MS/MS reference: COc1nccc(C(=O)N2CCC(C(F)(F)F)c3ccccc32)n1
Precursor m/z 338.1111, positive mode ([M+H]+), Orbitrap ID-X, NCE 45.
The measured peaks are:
strong (>30%): 109.039 [C5H5N2O+]
medium (5-30%): 82.028 95.024 [C4H3N2O+] 97.010 264.063 281.090
weak (<5%): 54.034 [C3H4N+] 66.033 81.044 [C4H5N2+] 111.055 [C5H7N2O+] 127.050 128.050 201.075 [C10H10F3N+] 214.097 [C12H12N3O+] 228.063 [C11H9F3NO+] 310.116 [C15H15F3N3O+]
